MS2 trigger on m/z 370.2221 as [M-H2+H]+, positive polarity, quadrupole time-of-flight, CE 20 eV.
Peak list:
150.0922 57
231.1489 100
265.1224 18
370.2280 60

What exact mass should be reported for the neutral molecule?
371.2321
Proposed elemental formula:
C20H29N5O2
Molecular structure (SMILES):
Cc1c(C(=O)N2CCCN(Cc3noc(C4CC4)n3)CC2)cc(C)n1CC
